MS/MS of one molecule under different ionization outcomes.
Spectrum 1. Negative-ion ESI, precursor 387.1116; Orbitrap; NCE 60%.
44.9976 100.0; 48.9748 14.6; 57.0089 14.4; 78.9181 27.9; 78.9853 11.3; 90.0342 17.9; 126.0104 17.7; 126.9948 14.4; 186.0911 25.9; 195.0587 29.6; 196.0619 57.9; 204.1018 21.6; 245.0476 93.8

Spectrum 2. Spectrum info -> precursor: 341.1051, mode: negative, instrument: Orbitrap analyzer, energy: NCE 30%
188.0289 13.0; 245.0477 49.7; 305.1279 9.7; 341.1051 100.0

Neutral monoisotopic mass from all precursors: 342.1134 from 387.1116 as [M+HCOO]-; 342.1124 from 341.1051 as [M-H]-.
What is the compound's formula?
C19H19ClN2O2
Major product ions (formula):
from the [M-H]- precursor, 305.1279 C19H17N2O2-, 245.0477 C13H10ClN2O-
Inferred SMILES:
C1CCC(C(=O)Nc2cc(C(=O)Nc3ccccc3)ccc2Cl)C1
